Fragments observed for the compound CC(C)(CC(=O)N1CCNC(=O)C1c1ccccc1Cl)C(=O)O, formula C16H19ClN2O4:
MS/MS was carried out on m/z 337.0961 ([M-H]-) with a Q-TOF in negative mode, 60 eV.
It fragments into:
126.058 (25) C6H8NO2-; 112.015 (8); 83.050 (100) C5H7O-
Collision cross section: 175.1
